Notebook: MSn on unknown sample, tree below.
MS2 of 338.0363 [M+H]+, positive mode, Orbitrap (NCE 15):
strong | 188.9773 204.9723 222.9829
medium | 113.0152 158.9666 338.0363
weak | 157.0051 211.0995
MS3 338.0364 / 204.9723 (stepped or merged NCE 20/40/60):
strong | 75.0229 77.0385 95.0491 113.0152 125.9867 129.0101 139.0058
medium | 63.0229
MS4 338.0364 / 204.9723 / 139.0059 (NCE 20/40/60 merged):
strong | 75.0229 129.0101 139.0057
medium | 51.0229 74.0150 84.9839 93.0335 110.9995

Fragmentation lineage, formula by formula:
C14H13ClN3O3S+, minus C7H7N3 gives C7H6ClO3S+
1. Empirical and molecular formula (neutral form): C14H12ClN3O3S
2. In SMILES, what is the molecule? COc1ccc(Cl)cc1S(=O)(=O)n1nnc2cc(C)ccc21
3. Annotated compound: 1-(5-chloro-2-methoxybenzenesulfonyl)-5-methyl-1H-1,2,3-benzotriazole
